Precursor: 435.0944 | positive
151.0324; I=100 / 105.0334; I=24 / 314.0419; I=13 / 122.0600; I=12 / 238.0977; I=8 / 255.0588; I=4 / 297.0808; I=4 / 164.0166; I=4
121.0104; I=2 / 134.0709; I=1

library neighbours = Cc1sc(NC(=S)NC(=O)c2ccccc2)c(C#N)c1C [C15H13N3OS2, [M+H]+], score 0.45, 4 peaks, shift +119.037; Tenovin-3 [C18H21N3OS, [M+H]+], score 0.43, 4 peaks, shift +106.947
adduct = [M+H]+
candidate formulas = C22H18N4O2S2 (0.0 ppm), C18H15FN4O8 (-0.6 ppm), C18H27Cl2F3S2 (-2.8 ppm); 161 CHNOPSFCl formulas within 5 ppm
formula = C22H18N4O2S2
smiles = O=C(NC(=S)Nc1ccccc1NC(=S)NC(=O)c1ccccc1)c1ccccc1
instrument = Orbitrap ID-X
collision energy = NCE 20%
